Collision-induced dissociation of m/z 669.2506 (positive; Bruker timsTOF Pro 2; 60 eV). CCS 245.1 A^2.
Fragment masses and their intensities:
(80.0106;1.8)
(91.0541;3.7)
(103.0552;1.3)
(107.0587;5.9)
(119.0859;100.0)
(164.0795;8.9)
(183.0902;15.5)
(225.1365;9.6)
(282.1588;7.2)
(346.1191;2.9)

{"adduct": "[2M+Na]+", "formula": "C15H21N3O3S", "fragments": "164.0795 C6H11N3NaO+, 119.0859 C9H11+, 91.0541 C7H7+", "smiles": "c1(CO)nnc(S(=O)(=O)Cc2c(C)cccc2C)n1CCC"}
